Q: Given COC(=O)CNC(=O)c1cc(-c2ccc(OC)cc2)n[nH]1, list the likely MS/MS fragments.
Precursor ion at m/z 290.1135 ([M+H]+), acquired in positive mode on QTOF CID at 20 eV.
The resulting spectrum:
high [above 30% of base peak]	201.066
mid [5-30%]	230.093 244.108
low [below 5%]	219.078 290.113
